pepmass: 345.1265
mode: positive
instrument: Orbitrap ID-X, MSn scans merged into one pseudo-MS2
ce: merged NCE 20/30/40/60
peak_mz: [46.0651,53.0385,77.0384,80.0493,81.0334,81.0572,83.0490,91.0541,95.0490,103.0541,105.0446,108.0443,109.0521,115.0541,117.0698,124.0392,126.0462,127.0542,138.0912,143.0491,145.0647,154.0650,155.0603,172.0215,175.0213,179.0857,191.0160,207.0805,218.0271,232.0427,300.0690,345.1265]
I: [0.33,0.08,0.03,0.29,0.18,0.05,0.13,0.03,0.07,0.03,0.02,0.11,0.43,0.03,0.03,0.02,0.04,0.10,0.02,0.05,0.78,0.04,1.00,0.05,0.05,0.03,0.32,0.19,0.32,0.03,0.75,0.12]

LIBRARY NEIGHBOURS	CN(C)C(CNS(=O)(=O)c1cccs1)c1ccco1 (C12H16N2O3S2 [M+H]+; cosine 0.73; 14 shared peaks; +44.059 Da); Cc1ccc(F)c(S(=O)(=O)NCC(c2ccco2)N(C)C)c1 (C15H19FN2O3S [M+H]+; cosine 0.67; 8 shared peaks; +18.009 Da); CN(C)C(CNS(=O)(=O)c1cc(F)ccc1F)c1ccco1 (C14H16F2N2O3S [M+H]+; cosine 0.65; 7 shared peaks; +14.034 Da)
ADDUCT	[M+H]+
NEUTRAL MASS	344.1195
CANDIDATE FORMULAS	C18H20N2O3S (-0.7 ppm), C9H22FN6O3PS (-1.0 ppm), C20H21ClO3 (+3.8 ppm); 40 CHNOPSFCl formulas within 5 ppm
FORMULA	C18H20N2O3S
FRAGMENTS	300.0690 C16H14NO3S+, 109.0521 C6H7NO+, 46.0651 C2H8N+
SMILES	c1cc2ccccc2cc1S(=O)(=O)NCC(c1ccco1)N(C)C
